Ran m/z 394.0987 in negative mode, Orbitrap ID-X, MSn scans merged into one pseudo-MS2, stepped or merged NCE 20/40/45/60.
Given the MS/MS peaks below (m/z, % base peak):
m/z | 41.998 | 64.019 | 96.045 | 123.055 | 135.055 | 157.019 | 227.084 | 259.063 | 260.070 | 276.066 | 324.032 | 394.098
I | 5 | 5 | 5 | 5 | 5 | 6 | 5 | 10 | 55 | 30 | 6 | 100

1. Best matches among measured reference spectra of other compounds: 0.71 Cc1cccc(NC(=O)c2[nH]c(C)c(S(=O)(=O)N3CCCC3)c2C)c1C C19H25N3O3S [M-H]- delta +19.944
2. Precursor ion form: [M-H]-
3. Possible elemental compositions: C15H26Cl2F3NOS (-1.1 ppm), C11H18F5N5O3S (+2.3 ppm), C9H21ClF2N7O4P (+2.7 ppm), C18H22ClN3O3S (-2.7 ppm); 84 CHNOPSFCl formulas within 5 ppm
4. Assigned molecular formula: C18H22ClN3O3S
5. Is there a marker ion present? 41.998 = cyanate
6. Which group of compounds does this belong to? Organic acids and derivatives > Carboxylic acids and derivatives > Carboxylic acid derivatives
7. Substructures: amide; sulfonamide; benzene ring; pyrrolidine; aryl chloride
8. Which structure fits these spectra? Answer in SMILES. Cc1[nH]c(C(=O)NCc2ccccc2Cl)c(C)c1S(=O)(=O)N1CCCC1
9. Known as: N-[(2-CHLOROPHENYL)METHYL]-3,5-DIMETHYL-4-(PYRROLIDINE-1-SULFONYL)-1H-PYRROLE-2-CARBOXAMIDE
